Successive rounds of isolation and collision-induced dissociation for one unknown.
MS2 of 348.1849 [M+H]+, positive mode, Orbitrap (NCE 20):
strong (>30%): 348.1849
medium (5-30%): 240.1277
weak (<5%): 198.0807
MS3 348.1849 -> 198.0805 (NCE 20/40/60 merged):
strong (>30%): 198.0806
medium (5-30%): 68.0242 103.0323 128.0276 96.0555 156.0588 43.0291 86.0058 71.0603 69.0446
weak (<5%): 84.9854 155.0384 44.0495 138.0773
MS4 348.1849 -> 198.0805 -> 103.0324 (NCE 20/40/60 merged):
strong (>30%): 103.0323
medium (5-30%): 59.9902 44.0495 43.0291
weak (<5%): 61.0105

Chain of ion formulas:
C17H26N5OS+ -(C10H14O)-> C7H12N5S+
Q: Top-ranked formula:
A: C17H25N5OS
Q: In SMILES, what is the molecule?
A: CCNc1nc(NC(C)C)nc(SCCOc2ccc(C)cc2)n1
Q: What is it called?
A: 4-N-ethyl-6-[2-(4-methylphenoxy)ethylsulfanyl]-2-N-propan-2-yl-1,3,5-triazine-2,4-diamine
